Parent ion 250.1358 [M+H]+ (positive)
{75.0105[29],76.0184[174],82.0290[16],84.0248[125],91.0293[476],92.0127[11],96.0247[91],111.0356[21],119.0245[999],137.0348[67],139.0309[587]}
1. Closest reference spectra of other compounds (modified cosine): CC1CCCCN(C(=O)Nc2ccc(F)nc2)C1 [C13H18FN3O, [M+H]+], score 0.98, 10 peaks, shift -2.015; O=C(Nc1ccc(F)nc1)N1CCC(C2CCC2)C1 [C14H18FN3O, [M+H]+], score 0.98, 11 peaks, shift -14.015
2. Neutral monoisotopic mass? 249.1277
3. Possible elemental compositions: C10H17F2N3O2 (-1.4 ppm), C13H16FN3O (+3.1 ppm), C12H21ClFNO (-4.2 ppm); 9 CHNOPSFCl formulas within 10 ppm
4. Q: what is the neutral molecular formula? C13H16FN3O
5. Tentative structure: O=C(Nc1ccc(F)nc1)N1CC(C2CCC2)C1
6. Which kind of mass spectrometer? Bruker timsTOF Pro 2
7. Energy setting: 60 eV
